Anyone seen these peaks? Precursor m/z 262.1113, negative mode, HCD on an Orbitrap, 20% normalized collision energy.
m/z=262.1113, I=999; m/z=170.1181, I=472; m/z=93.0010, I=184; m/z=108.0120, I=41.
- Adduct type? [M-H]-
- MONOISOTOPIC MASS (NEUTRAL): 263.1191
- Formula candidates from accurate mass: C12H14FN5O (+1.3 ppm), C11H21NO4S (-2.1 ppm), C9H15F2N5O2 (-3.1 ppm), C12H22FNS2 (+3.1 ppm), C10H19FN3O2P (-5.0 ppm); 6 CHNOPSFCl formulas within 5 ppm
- Composition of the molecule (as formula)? C11H21NO4S
- Which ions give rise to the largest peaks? 170.1181 C9H16NO2-; 108.0120 C2H6NO2S-; 93.0010 C2H5O2S-
- How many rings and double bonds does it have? 2
- SMILES: CCS(=O)(=O)NC(CC1CCCCC1)C(=O)O
